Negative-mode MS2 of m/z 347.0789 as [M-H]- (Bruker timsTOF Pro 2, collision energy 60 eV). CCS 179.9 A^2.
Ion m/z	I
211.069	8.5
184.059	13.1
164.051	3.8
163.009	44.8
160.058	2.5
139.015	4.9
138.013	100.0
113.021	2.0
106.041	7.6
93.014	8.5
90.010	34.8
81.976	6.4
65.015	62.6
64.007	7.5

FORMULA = C16H14F2N4OS
SMILES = Cc1nsc(NC(=O)NC2(c3c(F)cccc3F)CCC2)c1C#N
